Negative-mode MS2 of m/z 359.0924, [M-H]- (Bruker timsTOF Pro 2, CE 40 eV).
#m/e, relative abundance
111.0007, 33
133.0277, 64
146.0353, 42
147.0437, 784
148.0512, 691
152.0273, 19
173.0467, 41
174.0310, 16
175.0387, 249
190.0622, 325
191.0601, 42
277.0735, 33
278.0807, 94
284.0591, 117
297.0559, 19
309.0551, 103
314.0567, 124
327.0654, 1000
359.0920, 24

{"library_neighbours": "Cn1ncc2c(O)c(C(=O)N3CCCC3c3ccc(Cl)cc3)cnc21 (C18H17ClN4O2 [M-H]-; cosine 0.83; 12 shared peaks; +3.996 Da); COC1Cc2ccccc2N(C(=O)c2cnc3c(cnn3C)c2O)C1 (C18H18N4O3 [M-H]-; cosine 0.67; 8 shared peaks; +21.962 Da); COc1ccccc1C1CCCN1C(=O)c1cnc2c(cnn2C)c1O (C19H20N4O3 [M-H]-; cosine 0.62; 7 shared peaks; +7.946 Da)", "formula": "C17H17ClN4O3", "neutral_losses": "CH4O (methanol) to 327.0654", "smiles": "COCC(NC(=O)c1cnc2c(cnn2C)c1O)c1ccc(Cl)cc1"}
